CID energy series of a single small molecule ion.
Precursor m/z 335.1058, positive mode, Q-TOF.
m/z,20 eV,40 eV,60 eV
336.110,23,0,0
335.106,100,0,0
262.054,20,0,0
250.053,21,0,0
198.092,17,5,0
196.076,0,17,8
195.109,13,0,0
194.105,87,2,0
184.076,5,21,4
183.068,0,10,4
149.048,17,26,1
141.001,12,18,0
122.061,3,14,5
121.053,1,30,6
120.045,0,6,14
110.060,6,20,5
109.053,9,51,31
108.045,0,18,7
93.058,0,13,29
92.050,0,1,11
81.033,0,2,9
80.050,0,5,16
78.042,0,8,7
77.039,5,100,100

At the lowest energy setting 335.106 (C16H19N2O4S+) is the base peak; at the highest, 77.039 (C6H5+) is.
- Ion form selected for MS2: [M+H]+
- For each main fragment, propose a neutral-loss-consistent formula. 262.054 C13H12NO3S+, 250.053 C12H12NO3S+, 194.105 C10H14N2O2+, 149.048 C8H7NO2+, 141.001 C6H5O2S+, 122.061 C7H8NO+, 121.053 C7H7NO+, 120.045 C7H6NO+
- Formula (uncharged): C16H18N2O4S
- SMILES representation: CCNC(=O)COc1cccc(NS(=O)(=O)c2ccccc2)c1
